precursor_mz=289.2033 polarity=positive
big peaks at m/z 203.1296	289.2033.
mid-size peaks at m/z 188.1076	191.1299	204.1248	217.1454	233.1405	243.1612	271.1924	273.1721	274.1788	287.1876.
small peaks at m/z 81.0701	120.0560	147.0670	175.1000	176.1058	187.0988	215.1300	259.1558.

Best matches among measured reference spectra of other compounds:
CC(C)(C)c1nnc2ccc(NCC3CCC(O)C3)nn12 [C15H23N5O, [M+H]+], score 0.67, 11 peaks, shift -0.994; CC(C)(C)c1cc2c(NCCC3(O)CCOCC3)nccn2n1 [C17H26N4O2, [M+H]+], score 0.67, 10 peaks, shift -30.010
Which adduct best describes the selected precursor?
[M+H]+
Which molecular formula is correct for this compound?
C16H24N4O
Report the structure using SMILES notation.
CC(C)(C)c1cc2c(N3CCC(CO)CC3)nccn2n1
Instrument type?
Bruker timsTOF Pro 2
Collision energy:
40 eV
CCS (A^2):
176.9
